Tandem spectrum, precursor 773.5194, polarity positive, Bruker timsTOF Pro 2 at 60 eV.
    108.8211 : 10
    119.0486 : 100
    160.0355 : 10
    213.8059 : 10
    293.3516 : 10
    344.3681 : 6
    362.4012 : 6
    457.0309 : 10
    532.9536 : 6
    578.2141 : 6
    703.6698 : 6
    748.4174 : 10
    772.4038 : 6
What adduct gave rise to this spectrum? [2M+H]+
Which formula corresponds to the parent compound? C23H34N2O3
Propose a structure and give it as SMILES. CCC(OC1CCCCC1)C(=O)NC1CCN(C(=O)c2ccc(C)cc2)CC1
